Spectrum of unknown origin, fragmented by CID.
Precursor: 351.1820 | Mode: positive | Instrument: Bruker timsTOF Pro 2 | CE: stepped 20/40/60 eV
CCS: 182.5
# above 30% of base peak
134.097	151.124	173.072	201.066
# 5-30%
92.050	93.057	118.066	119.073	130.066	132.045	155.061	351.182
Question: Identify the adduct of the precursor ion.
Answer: [M+H]+
Question: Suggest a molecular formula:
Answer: C20H22N4O2
Question: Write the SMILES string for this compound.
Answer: CC(C)C(NC(=O)CCc1nc2ccccc2c(=O)[nH]1)c1ccccn1
